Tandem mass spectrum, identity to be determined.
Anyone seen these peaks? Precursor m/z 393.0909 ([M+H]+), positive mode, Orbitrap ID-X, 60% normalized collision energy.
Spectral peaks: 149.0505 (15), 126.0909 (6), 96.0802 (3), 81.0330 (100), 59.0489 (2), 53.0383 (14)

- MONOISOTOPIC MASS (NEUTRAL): 392.0831
- formula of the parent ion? C21H17N2O4S+
- Product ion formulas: 81.0330 C5H5O+, 53.0383 C4H5+
- The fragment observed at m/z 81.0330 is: C5H5O+
- Assign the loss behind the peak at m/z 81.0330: C16H12N2O3S
- What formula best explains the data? C21H16N2O4S
- Calculate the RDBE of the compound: 15
- Substructure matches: ester, amide, methoxy, benzene ring, furan, thiazole
- Inferred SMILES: C(c1ccco1)N(C(=O)c1ccc(C(=O)OC)cc1)c1nc2ccccc2s1
